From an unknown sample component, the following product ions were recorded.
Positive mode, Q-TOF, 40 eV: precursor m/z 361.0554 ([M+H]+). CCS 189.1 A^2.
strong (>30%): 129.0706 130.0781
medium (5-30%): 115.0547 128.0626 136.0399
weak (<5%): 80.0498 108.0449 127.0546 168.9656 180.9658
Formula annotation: C17H17BrN2O2
Any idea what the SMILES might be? O=C(NC1CC(c2ccc(Br)cc2)C1)c1coc(C2CC2)n1
Molecule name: 2-cyclopropyl-N-[(1r,3r)-3-(4-bromophenyl)cyclobutyl]-1,3-oxazole-4-carboxamide
